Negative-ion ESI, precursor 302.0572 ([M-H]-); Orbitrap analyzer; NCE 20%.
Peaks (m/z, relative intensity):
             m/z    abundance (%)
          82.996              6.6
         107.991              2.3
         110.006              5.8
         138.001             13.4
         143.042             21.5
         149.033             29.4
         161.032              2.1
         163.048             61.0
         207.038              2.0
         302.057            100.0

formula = C12H12F3N3OS
smiles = Cc1cc(C(F)(F)F)nn1CC(=O)NCc1cccs1
name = 2-[5-methyl-3-(trifluoromethyl)-1H-pyrazol-1-yl]-N-(2-thienylmethyl)acetamide
